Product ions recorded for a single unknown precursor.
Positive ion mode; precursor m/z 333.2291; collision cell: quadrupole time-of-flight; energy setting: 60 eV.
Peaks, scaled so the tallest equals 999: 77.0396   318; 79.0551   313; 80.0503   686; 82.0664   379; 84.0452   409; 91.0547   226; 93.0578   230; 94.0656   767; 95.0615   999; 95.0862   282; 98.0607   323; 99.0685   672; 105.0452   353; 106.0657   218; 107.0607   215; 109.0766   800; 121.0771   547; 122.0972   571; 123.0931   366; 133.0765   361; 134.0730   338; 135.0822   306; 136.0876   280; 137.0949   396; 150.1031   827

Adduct [M+H]+ -> M = 333.2291 - 1.0073 = 332.2218 Da
Got 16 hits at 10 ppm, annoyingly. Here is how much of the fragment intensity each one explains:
C15H29FN4O3 -1.6 ppm, 70%
C18H28N4O2 +1.8 ppm, 91%
C11H25FN10O +6.4 ppm, 87%
C14H24N10 +9.9 ppm, 75%
Selected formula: C18H28N4O2 (error +1.8 ppm, RDBE 7).
Key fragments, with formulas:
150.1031 C8H12N3+, loss of C10H17NO2
109.0766 C6H9N2+, loss of C12H20N2O2
95.0615 C5H7N2+, loss of C13H22N2O2
94.0656 C6H8N+, loss of C12H21N3O2
80.0503 C5H6N+, loss of C13H23N3O2
Substructures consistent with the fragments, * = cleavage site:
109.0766 *C(*)(C)c1cnn(C)c1
The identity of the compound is Cn1cc(C2(C)CN(CCCC3(C#N)CCOCC3)CCO2)cn1, formula C18H28N4O2.
